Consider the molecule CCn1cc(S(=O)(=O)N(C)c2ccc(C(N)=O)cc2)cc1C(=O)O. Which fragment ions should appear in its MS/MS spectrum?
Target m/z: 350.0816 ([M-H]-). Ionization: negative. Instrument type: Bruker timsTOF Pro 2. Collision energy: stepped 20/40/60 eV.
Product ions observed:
81.022 27
128.989 123
148.064 122
173.039 45
278.060 492
306.092 999
350.084 138
CCS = 172.1
